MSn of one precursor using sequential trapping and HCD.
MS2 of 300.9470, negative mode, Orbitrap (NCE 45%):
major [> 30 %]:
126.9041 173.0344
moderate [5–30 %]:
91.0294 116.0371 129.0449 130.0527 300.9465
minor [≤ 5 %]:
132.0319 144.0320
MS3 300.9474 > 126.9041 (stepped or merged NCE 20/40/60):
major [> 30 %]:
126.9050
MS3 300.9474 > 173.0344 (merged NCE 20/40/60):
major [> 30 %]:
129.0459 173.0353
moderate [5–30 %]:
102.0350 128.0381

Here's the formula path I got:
C9H6IN2O2- -(C9H6N2O2)-> I-
C9H6IN2O2- -(HI)-> C9H5N2O2-
Name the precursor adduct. [M-H]-. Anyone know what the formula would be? C9H7IN2O2. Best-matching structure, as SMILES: COC(=O)c1cc2[nH]ncc2cc1I.
